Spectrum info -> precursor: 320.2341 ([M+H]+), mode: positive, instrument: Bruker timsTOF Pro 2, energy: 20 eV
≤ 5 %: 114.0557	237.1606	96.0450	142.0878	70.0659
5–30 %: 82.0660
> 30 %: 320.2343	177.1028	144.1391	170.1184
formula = C18H29N3O2
rdbe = 6
smiles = CC(C)COC1CCN(C(=O)c2cccn2C2CCNCC2)C1
